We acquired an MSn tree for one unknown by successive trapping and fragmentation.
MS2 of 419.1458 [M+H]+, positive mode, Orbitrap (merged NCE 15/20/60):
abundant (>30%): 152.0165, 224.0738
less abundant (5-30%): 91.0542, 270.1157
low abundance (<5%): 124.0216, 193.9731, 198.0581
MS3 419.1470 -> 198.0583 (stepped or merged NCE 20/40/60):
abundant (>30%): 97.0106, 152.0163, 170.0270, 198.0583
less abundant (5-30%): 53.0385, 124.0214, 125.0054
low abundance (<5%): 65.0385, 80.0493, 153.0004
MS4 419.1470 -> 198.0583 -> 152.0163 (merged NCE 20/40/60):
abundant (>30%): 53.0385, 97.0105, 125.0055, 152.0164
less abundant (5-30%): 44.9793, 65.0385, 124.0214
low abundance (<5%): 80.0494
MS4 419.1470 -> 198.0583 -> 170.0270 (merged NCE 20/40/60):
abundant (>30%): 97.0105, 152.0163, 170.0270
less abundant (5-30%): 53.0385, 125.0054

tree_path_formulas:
C21H27N2O3S2+ -(C12H15NOS)-> C9H12NO2S+ -(C2H6O)-> C7H6NOS+
C21H27N2O3S2+ -(C12H15NOS)-> C9H12NO2S+ -(C2H4)-> C7H8NO2S+
FORMULA	C21H26N2O3S2
SMILES	CCOC(=O)c1c(NC(=S)NCc2ccccc2)sc2c1CC(C)(CC)OC2
